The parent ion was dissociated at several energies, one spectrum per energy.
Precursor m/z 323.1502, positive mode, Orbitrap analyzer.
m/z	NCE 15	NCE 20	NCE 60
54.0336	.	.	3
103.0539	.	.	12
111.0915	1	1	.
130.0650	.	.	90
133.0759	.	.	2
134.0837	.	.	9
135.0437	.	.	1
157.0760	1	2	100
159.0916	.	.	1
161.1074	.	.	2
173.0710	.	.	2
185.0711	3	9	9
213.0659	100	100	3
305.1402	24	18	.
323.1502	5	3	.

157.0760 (C10H9N2+) becomes the base peak at high energy, while 213.0659 (C12H9N2O2+) holds that role at low energy.
What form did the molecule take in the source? [M+H]+. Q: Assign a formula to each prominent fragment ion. 305.1402 C18H17N4O+; 213.0659 C12H9N2O2+; 157.0760 C10H9N2+. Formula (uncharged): C18H18N4O2. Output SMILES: O=C(Cn1cc(-c2ccccc2)ncc1=O)NCCn1cccc1.
